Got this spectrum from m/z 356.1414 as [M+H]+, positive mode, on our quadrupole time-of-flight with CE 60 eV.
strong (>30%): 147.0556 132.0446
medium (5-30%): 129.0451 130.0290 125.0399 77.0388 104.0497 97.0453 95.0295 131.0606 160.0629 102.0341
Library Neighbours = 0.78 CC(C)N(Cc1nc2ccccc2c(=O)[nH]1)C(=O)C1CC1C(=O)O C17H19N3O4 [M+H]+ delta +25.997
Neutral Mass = 355.1332
Candidate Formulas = C11H25N5O4S2 (-1.9 ppm), C19H18FN3O3 (+2.5 ppm), C17H20F3N3S (+3.2 ppm), C15H22F4NO2P (+4.8 ppm); 71 CHNOPSFCl formulas within 10 ppm
Formula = C19H18FN3O3
Fragments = 147.0556 C8H7N2O+; 132.0446 C8H6NO+; 130.0290 C8H4NO+; 129.0451 C8H5N2+; 125.0399 C7H6FO+
Diagnostic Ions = 77.0388 = phenyl
Smiles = CC(COc1ccccc1F)NC(=O)Cn1cnc2ccccc2c1=O
